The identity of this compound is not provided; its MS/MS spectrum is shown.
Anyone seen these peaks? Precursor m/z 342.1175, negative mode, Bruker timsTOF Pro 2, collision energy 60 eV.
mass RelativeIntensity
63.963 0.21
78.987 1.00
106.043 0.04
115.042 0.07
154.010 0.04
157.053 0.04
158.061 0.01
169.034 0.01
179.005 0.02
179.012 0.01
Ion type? [M-H]-. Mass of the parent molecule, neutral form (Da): 343.1242. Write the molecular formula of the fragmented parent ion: C19H20NO3S-. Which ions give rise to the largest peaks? 157.053 C10H7NO-, 154.010 C7H6O2S-, 78.987 CH3O2S-, 63.963 O2S-. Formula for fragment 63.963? O2S-. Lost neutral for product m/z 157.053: C9H13O2S. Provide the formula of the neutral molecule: C19H21NO3S. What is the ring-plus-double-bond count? 10. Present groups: amide, benzene ring. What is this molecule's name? 5-methanesulfonyl-2-methyl-N-(2-methyl-2,3-dihydro-1H-inden-2-yl)benzamide. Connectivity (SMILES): c1ccc2c(c1)CC(C)(NC(=O)c1cc(S(C)(=O)=O)ccc1C)C2.
